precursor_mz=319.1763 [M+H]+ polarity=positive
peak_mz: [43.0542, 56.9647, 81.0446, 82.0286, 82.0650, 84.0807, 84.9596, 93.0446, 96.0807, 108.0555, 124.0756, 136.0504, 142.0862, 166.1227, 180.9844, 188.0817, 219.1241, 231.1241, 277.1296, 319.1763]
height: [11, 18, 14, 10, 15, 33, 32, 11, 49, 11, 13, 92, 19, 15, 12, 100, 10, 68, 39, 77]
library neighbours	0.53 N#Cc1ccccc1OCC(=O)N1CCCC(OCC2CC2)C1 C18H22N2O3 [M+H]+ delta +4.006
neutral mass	318.1692
formula	C16H22N4O3
smiles	CCCOCC(=O)N1CCC(n2c(=O)[nH]c3cccnc32)CC1
instrument	Orbitrap ID-X, MSn scans merged into one pseudo-MS2
collision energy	stepped or merged NCE 20/30/40/60
